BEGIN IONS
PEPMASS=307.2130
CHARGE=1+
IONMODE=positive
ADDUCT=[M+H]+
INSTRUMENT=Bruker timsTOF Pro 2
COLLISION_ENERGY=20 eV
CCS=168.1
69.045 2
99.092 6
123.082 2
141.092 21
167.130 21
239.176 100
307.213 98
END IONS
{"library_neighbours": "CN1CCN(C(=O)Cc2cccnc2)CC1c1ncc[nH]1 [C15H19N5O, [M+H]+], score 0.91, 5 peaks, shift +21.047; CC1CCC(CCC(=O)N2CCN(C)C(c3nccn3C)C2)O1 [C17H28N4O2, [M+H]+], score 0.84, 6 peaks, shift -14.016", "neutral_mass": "306.2056", "candidate_formulas": "C16H26N4O2 (+0.5 ppm), C13H27FN4O3 (-3.3 ppm), C9H23FN10O (+5.5 ppm), C12H22N10 (+9.3 ppm); 12 CHNOPSFCl formulas within 10 ppm", "formula": "C16H26N4O2", "smiles": "CN1CCN(C(=O)CCC2CCCCO2)CC1c1ncc[nH]1"}
